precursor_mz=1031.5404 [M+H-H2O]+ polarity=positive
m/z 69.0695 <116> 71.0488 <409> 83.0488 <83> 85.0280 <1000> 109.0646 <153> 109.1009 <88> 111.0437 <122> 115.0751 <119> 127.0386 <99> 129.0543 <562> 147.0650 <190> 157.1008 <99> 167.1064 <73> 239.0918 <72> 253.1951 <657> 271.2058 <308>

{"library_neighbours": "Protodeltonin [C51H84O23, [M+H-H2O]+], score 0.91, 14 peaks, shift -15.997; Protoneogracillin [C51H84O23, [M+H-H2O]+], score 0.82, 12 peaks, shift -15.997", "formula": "C51H84O22", "fragments": "147.0650 C6H11O4+, 129.0543 C6H9O3+, 127.0386 C6H7O3+, 111.0437 C6H7O2+, 85.0280 C4H5O2+, 83.0488 C5H7O+, 71.0488 C4H7O+, 69.0695 C5H9+", "diagnostic_ions": "69.0695 = prenyl cation", "np_class": "Terpenoids > Steroids > Furostane steroids", "smiles": "CC(CCC1(O)OC2CC3C4CC=C5CC(OC6OC(CO)C(OC7OC(C)C(O)C(O)C7O)C(O)C6OC6OC(C)C(O)C(O)C6O)CCC5(C)C4CCC3(C)C2C1C)COC1OC(CO)C(O)C(O)C1O", "reported_from": "Tribulus terrestris, Trigonella foenum-graecum, among others", "instrument": "Orbitrap ID-X", "collision_energy": "30% (normalized)"}
